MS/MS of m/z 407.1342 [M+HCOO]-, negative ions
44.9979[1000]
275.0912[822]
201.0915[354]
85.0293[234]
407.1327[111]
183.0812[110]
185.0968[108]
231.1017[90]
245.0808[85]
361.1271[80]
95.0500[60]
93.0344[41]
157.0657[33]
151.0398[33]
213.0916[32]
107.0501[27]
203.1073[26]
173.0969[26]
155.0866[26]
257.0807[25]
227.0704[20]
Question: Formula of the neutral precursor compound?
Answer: C19H22O7
Question: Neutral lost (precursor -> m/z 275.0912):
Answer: C5H8O4
Question: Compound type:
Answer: Prenol lipids / Terpene lactones
Question: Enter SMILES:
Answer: C=C(C)C(=O)OC1C(O)C(C=O)=CCCC(CO)=CC2OC(=O)C(=C)C21
Question: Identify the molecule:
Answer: Deacetylorientalide
Question: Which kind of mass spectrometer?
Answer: Orbitrap ID-X
Question: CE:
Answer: NCE 15/20/60 merged
